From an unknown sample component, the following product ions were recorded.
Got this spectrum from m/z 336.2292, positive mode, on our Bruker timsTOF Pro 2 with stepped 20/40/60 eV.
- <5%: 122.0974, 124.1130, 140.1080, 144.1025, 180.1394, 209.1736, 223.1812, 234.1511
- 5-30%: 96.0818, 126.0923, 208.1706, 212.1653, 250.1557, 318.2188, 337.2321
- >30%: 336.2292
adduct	[M+H]+
formula	C18H29N3O3
smiles	OC1(Cc2nc(C3CC3)no2)CCCN(CCOCC2CCC2)C1
